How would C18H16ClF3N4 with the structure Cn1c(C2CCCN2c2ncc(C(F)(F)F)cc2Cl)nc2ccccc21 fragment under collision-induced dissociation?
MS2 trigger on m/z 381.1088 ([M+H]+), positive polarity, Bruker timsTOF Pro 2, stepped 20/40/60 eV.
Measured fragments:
DOMINANT [over 30%] at m/z 185.108 [C12H13N2+]	249.041 [C10H9ClF3N2+]	381.109 [C18H17ClF3N4+].
INTERMEDIATE [5 to 30%] at m/z 133.077 [C8H9N2+]	169.077 [C11H9N2+]	170.085	179.983 [C6H2ClF3N+].
MINOR [up to 5%] at m/z 155.061	183.093	206.994 [C7H3ClF3N2+]	209.010 [C7H5ClF3N2+]	234.018.
CCS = 182.6
